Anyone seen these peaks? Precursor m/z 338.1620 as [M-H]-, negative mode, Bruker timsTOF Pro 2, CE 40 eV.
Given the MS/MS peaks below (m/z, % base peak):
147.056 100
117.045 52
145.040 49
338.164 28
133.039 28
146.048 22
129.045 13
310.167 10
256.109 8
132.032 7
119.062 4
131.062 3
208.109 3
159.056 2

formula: C18H21N5O2
fragments: 147.056 C8H7N2O-, 145.040 C8H5N2O-, 117.045 C7H5N2-
groups: amide, lactam, tertiary amine, benzene ring, pyrrolidine, imidazole
smiles: Cn1ccnc1C1CCCN1CC(=O)N1CC(=O)Nc2ccccc21
